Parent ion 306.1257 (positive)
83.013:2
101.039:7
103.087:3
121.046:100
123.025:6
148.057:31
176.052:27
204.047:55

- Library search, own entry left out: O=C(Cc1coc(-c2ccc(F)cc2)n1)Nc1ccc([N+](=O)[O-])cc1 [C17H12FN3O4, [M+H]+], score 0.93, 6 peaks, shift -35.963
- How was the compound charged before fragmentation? [M+H]+
- Neutral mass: 305.1176
- Candidate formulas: C8H22ClFN5O2P (+0.2 ppm), C15H16FN3O3 (+2.8 ppm), C9H17FN7O2P (+6.2 ppm), C15H19ClF3N (+8.6 ppm), C12H17F6NO (-9.9 ppm); 42 CHNOPSFCl formulas within 10 ppm
- Anyone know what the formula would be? C15H16FN3O3
- rdbe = 9
- Structure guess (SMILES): CCN(CC(N)=O)C(=O)Cc1coc(-c2ccc(F)cc2)n1
- Instrument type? Bruker timsTOF Pro 2
- Energy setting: 40 eV
- Collision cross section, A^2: 166.8
